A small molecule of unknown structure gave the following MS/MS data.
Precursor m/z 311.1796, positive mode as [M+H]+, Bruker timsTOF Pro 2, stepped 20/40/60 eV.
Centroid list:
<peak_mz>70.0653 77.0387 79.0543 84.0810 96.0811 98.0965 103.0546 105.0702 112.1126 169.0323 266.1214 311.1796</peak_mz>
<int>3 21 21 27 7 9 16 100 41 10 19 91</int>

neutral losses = C2H7N (dimethylamine or ethylamine) to 266.1214
formula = C16H26N2O2S
rdbe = 5
smiles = Cc1ccc(C)c(S(=O)(=O)N(C)CC2(N(C)C)CCC2)c1
name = N-{[1-(dimethylamino)cyclobutyl]methyl}-N,2,5-trimethylbenzene-1-sulfonamide
